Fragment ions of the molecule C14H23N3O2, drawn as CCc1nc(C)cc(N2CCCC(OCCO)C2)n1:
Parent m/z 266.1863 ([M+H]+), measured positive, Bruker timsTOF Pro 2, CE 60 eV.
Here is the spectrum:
strong (>30%): 121.0764 122.0838 150.1030 162.1031 176.1187 204.1499
medium (5-30%): 80.0500 94.0656 95.0619 136.0872 149.1079 164.1187
CCS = 161.7
